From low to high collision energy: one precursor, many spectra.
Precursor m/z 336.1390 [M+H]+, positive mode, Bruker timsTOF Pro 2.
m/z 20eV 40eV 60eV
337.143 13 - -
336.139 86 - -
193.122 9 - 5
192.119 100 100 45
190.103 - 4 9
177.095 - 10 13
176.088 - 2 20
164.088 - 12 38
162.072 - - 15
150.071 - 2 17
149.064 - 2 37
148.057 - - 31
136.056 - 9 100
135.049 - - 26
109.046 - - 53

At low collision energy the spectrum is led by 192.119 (C12H15FN+); at high energy, 136.056 (C8H7FN+) takes over.
Question: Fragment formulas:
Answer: 192.119 C12H15FN+, 177.095 C11H12FN+, 176.088 C11H11FN+, 164.088 C10H11FN+, 162.072 C10H9FN+, 149.064 C9H8FN+, 148.057 C9H7FN+, 136.056 C8H7FN+
Question: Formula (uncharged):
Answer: C16H19ClFN5
Question: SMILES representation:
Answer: Cc1cc(F)ccc1N1CCCC(Nc2ncnc(N)c2Cl)C1
